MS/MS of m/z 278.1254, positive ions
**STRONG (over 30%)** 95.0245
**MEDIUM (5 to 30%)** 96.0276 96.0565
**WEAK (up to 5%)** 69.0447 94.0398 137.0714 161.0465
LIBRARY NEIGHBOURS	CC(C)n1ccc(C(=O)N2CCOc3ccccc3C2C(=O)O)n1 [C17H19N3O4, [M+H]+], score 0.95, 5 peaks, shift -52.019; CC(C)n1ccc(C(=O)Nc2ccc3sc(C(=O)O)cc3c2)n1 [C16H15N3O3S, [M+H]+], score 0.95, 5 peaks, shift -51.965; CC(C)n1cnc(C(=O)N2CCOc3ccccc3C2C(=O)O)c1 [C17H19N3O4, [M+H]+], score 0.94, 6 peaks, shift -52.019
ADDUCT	[M+H]+
CANDIDATE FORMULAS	C9H16FN5O4 (-1.8 ppm), C12H15N5O3 (+2.3 ppm), C12H23NO2S2 (+4.0 ppm), C8H19F3N3O2P (+5.1 ppm); 16 CHNOPSFCl formulas within 10 ppm
FORMULA	C12H15N5O3
FRAGMENTS	96.0565 C4H6N3+, 95.0245 C4H3N2O+, 94.0398 C4H4N3+
SMILES	CCCn1nccc1C(=O)Nc1cnn(CC(=O)O)c1
INSTRUMENT	Bruker timsTOF Pro 2
COLLISION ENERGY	60 eV
CCS	171.6
